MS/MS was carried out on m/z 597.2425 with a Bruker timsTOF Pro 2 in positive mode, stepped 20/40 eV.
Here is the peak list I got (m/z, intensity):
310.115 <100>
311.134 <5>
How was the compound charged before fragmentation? [2M+Na]+. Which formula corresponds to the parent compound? C15H17N3O3. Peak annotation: 310.115 C15H17N3NaO3+.
